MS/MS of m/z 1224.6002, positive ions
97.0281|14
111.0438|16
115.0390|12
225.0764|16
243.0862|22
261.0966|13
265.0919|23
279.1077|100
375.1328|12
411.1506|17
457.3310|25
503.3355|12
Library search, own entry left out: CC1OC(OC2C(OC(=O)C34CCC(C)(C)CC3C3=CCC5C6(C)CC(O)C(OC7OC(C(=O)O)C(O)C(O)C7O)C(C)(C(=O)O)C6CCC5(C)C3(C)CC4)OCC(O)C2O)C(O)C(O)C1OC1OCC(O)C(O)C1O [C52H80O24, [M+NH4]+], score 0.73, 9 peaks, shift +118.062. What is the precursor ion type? [M+NH4]+. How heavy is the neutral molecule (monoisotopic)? 1206.5669. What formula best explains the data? C57H90O27. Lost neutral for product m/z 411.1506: C41H67NO15. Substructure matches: carboxylic acid, ester, alcohol, glycoside. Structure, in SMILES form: CC1OC(OC2C(OC(=O)C34CCC(C)(C)CC3C3=CCC5C6(C)CC(O)C(OC7OC(CO)C(O)C(O)C7OC7OCC(O)C(O)C7O)C(C)(C(=O)O)C6CCC5(C)C3(C)CC4)OCC(O)C2O)C(O)C(O)C1OC1OCC(O)C(O)C1O. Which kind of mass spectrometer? Orbitrap ID-X. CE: NCE 15.
